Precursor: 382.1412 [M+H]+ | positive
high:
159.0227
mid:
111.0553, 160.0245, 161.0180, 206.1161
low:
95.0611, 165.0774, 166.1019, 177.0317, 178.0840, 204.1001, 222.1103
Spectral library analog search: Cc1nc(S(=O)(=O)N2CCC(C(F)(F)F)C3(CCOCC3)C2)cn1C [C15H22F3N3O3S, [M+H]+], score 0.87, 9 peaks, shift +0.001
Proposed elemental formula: C15H22F3N3O3S
Major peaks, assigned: 222.1103 C10H15F3NO+, 206.1161 C10H15F3N+, 178.0840 C8H11F3N+
What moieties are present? sulfonamide; piperidine; pyrazole; trifluoromethyl
Inferred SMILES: Cc1nn(C)cc1S(=O)(=O)N1CCC(C(F)(F)F)C2(CCOCC2)C1
Name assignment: 2-[(1,3-dimethyl-1H-pyrazol-4-yl)sulfonyl]-5-(trifluoromethyl)-9-oxa-2-azaspiro[5.5]undecane
MS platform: Bruker timsTOF Pro 2
CE: 40 eV
Collision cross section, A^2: 185.4
